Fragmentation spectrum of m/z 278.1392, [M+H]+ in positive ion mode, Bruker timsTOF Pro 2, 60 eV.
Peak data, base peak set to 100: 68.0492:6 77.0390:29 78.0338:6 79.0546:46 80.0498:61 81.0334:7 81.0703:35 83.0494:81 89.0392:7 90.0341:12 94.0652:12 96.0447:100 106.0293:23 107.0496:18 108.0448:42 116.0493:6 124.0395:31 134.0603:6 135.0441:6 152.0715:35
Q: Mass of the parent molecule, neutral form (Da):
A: 277.1314
Q: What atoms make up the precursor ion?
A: C15H20NO4+
Q: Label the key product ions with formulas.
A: 96.0447 C5H6NO+; 83.0494 C5H7O+; 80.0498 C5H6N+
Q: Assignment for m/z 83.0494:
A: C5H7O+
Q: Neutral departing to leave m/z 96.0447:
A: C10H14O3
Q: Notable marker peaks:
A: 77.0390 = phenyl
Q: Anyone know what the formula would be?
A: C15H19NO4
Q: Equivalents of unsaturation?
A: 7
Q: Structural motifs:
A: amide, benzene ring
Q: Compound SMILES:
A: O=C(CCC1CCOC1)Nc1cccc2c1OCCO2
